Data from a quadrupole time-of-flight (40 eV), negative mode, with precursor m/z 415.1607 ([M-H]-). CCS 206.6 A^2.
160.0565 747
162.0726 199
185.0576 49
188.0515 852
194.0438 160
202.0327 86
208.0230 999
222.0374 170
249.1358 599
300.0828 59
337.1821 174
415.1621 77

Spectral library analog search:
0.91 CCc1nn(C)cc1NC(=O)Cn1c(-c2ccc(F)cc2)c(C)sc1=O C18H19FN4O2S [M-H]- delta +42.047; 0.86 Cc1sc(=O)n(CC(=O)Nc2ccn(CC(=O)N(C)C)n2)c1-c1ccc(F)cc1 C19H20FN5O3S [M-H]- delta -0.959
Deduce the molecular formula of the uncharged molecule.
C21H25FN4O2S
Which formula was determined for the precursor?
C21H24FN4O2S-
What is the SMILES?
CCc1c(NC(=O)Cn2c(-c3ccc(F)cc3)c(C)sc2=O)cnn1CC(C)C
